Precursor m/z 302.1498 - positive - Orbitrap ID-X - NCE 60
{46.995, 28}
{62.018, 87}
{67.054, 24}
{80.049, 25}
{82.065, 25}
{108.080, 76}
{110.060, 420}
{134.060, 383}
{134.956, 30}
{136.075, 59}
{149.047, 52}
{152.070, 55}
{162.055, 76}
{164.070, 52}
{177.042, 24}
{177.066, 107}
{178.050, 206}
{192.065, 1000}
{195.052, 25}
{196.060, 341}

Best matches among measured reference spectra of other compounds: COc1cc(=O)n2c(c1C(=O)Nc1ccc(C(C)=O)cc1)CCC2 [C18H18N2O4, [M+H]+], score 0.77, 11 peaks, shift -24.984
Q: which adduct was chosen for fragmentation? [M+H]+
What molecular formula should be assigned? C16H19N3O3
Which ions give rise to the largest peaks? 192.065 C10H10NO3+, 178.050 C9H8NO3+, 177.066 C9H9N2O2+, 134.060 C8H8NO+, 110.060 C6H8NO+
Substructure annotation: amide; methoxy; pyridine
Candidate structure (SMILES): COc1cc(=O)n2c(c1C(=O)NCCn1cccc1)CCC2
